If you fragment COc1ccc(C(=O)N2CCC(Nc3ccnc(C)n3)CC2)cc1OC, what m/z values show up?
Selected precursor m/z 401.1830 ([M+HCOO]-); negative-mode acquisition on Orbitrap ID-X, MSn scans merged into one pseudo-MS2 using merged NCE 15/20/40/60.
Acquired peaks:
(44.998 999); (61.988 957); (107.061 41) [C6H7N2-]; (108.057 148) [C5H6N3-]; (134.072 37) [C7H8N3-]; (162.103 31) [C9H12N3-]; (355.178 258) [C19H23N4O3-]
